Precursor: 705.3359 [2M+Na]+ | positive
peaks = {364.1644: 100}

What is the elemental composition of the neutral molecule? C19H23N3O3
Determine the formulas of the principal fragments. 364.1644 C19H23N3NaO3+
MS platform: Bruker timsTOF Pro 2
Collision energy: 20 eV
CCS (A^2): 269.7
